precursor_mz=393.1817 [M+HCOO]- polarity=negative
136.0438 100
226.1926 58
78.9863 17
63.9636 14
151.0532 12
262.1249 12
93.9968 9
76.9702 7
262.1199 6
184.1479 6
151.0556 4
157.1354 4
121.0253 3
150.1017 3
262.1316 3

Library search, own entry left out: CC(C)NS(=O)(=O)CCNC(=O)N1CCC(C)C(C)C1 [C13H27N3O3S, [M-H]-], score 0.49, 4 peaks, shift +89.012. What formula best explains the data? C14H28N4O4S. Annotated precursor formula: C15H29N4O6S-. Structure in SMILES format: CC(C)N(CCCNC(=O)C1CCCN(C(N)=O)C1)S(C)(=O)=O. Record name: N3-{3-[N-(propan-2-yl)methanesulfonamido]propyl}piperidine-1,3-dicarboxamide. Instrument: Bruker timsTOF Pro 2. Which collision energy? 60 eV. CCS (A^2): 190.7.
